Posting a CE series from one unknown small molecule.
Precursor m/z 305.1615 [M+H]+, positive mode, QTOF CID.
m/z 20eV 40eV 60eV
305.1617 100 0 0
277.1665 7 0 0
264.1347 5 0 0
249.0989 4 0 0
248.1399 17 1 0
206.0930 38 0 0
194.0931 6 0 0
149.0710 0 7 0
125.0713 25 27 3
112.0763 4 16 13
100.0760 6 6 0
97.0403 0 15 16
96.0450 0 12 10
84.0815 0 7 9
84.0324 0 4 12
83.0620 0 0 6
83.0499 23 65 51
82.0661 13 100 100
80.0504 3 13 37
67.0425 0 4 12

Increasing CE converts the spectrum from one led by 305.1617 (C15H21N4O3+) to one led by 82.0661 (C5H8N+).
Which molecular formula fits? C15H20N4O3. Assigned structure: Cc1nonc1CC(=O)NC1C2CN(C(=O)C3(C)CC3)CC21.
